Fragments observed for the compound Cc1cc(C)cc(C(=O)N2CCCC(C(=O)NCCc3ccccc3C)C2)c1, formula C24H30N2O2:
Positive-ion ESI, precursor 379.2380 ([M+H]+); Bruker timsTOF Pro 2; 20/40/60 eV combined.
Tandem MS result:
| m/e | Relative | Annotation |
| ---: | ---: | ---: |
| 379.239 | 50 | C24H31N2O2+ |
| 244.134 | 13 | C15H18NO2+ |
| 133.066 | 100 | C9H9O+ |
| 119.086 | 13 | C9H11+ |
| 105.071 | 50 | C8H9+ |
| 103.055 | 6 | C8H7+ |
| 79.054 | 8 | C6H7+ |
| 77.039 | 7 | C6H5+ |
